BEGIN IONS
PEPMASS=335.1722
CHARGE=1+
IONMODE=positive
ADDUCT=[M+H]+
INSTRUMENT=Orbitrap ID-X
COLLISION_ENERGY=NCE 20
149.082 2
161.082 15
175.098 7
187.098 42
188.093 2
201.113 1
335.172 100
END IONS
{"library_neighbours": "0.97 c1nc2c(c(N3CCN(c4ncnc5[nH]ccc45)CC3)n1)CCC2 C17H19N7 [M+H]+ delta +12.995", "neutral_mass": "334.1654", "formula": "C17H18N8", "smiles": "c12ccnn1c(N1CCN(c3ncnc4cc[nH]c34)CC1)cc(C)n2"}
